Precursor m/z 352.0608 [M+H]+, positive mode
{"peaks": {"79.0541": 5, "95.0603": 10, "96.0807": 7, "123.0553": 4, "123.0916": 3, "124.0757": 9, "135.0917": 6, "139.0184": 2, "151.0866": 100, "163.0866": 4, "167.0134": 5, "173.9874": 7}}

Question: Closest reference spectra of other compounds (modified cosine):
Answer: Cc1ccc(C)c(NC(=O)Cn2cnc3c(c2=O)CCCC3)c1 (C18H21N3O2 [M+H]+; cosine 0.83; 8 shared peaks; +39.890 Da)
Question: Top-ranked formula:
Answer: C16H15Cl2N3O2
Question: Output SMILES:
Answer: O=C(Cn1cnc2c(c1=O)CCCC2)Nc1ccc(Cl)c(Cl)c1
Question: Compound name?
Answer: N-(3,4-dichlorophenyl)-2-(4-oxo-3,4,5,6,7,8-hexahydroquinazolin-3-yl)acetamide
Question: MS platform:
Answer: Orbitrap ID-X
Question: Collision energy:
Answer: NCE 60%
